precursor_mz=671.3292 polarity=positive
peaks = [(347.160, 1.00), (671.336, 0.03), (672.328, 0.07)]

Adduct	[2M+Na]+
Formula	C17H20N6O
Fragments	347.160 C17H20N6NaO+
Instrument	Bruker timsTOF Pro 2
Collision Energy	20 eV
Ccs	236.2
